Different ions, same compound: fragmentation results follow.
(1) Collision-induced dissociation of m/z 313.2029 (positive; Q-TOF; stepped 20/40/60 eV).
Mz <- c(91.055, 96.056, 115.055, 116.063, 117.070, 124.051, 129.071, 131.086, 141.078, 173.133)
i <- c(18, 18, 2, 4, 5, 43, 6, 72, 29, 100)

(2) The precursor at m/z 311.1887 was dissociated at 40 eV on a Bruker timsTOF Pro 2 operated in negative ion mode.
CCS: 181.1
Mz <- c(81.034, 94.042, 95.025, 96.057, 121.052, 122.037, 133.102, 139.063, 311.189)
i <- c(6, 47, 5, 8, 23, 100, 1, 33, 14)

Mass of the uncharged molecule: 312.1956 from 313.2029 as [M+H]+; 312.1960 from 311.1887 as [M-H]-.
From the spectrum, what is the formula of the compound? C18H24N4O. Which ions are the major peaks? from the [M-H]- precursor, 139.063 C5H7N4O-, 122.037 C5H4N3O-, 121.052 C5H5N4-, 96.057 C4H6N3-, 94.042 C4H4N3-. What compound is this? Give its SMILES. c1cc(C(C)C)cc2c1CCCC2NC(=O)CCc1nnc[nH]1.
